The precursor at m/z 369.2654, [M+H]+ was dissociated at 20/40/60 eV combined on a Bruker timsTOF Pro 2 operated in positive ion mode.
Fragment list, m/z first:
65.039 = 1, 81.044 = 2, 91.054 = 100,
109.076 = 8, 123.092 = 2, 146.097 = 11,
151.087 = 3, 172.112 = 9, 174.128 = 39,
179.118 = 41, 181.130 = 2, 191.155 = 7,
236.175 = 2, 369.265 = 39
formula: C22H32N4O
smiles: CCn1cc(C2OCCCC2NC2CCN(Cc3ccccc3)CC2)cn1
